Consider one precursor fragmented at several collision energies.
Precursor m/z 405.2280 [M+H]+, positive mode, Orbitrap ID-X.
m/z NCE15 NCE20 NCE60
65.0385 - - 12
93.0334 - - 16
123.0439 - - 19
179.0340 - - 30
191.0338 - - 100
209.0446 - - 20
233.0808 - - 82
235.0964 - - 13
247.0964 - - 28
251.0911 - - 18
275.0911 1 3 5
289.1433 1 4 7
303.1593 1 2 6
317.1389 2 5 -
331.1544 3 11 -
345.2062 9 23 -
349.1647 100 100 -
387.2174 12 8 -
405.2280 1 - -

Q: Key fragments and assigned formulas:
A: 387.2174 C23H31O5+; 349.1647 C19H25O6+; 345.2062 C21H29O4+; 331.1544 C19H23O5+; 251.0911 C13H15O5+; 247.0964 C14H15O4+; 235.0964 C13H15O4+; 233.0808 C13H13O4+
Q: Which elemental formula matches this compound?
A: C23H32O6
Q: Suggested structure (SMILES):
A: CCCC(CC(=O)O)c1c(OC)c(CC=C(C)C)c(O)c2c1OC(C)C(C)C2=O
